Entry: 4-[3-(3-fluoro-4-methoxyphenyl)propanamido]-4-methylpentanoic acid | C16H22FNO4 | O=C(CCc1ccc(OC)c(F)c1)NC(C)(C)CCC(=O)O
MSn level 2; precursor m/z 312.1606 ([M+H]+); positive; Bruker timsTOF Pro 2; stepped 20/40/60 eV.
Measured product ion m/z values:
{"peakList": [
  {"mz": 77.0395, "h": 0.053},
  {"mz": 97.0655, "h": 0.073},
  {"mz": 105.0341, "h": 0.039},
  {"mz": 114.0920, "h": 0.413},
  {"mz": 115.0761, "h": 0.080},
  {"mz": 139.0560, "h": 1.000},
  {"mz": 181.0668, "h": 0.051},
  {"mz": 198.0932, "h": 0.231}
]}
CCS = 172.7
